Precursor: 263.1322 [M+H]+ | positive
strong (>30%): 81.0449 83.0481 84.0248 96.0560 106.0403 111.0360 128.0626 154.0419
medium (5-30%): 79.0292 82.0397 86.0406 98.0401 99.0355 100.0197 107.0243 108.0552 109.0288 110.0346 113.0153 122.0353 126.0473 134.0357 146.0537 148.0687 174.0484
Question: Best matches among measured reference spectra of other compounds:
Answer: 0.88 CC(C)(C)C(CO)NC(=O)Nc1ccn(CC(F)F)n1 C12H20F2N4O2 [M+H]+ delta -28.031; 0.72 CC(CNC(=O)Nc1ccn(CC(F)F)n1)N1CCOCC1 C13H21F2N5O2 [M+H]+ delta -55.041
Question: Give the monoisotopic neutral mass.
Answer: 262.1241
Question: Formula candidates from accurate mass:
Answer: C10H16F2N4O2 (+3.0 ppm), C5H17ClF2N8 (+6.3 ppm), C13H15FN4O (+7.4 ppm), C12H23ClN2S (-8.1 ppm), C13H23FS2 (+9.2 ppm); 13 CHNOPSFCl formulas within 10 ppm
Question: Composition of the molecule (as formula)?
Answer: C10H16F2N4O2
Question: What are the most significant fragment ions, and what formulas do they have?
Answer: 174.0484 C6H6F2N3O+; 148.0687 C5H8F2N3+; 122.0353 C5H4N3O+; 106.0403 C5H4N3+; 96.0560 C4H6N3+; 83.0481 C5H7O+; 81.0449 C4H5N2+; 79.0292 C4H3N2+
Question: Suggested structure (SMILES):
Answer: N(C(=O)NC(CC)CO)c1ccn(CC(F)F)n1
Question: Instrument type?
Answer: Bruker timsTOF Pro 2
Question: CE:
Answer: 60 eV
Question: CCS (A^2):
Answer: 155.3
